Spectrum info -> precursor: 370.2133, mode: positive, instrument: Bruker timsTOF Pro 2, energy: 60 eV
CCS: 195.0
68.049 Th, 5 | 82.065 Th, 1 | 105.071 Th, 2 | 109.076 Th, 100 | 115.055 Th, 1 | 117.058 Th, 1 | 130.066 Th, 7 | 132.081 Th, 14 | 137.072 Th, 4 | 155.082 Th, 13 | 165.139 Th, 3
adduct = [M+H]+
candidate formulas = C14H27N9OS (+0.3 ppm), C21H27N3O3 (+2.1 ppm), C20H32ClNO3 (-2.8 ppm), C14H32FN5OS2 (+7.6 ppm), C17H23N9O (+9.4 ppm); 46 CHNOPSFCl formulas within 10 ppm
formula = C21H27N3O3
fragments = 132.081 C9H10N+; 130.066 C9H8N+; 109.076 C6H9N2+
groups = carboxylic acid, amide, benzene ring, pyrazole
smiles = Cc1nn(CC(C)C)c(C)c1CC(=O)N1Cc2ccccc2CC1C(=O)O
